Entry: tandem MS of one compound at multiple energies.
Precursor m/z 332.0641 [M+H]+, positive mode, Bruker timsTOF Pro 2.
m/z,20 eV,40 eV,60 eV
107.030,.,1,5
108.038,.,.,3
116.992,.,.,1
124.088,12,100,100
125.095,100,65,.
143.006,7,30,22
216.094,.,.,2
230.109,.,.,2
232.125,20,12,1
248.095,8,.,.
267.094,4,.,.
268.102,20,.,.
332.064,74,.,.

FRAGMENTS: 143.006 C7H5ClF+
FORMULA: C13H15ClFN3O2S
SMILES: CCc1nnc(CS(=O)(=O)Cc2ccc(F)cc2Cl)n1C
